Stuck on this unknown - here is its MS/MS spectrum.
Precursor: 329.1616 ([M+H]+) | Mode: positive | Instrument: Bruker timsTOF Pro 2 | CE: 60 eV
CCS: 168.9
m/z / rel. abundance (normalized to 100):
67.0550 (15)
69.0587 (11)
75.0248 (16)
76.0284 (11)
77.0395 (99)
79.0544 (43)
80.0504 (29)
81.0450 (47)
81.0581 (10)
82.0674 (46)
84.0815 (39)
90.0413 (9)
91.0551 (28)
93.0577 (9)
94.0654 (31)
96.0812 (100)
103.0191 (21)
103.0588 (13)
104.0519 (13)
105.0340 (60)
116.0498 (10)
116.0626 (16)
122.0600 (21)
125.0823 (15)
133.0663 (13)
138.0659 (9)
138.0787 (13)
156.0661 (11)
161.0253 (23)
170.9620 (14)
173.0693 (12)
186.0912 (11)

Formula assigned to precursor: C17H21N4O3+. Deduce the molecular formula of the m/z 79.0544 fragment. C6H7+. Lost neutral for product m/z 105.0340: C10H16N4O2. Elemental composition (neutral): C17H20N4O3. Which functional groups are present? amide; benzene ring; piperidine; pyrazole. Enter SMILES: C1CCC(n2cccn2)CN1C(=O)COc1cccc(C(N)=O)c1.
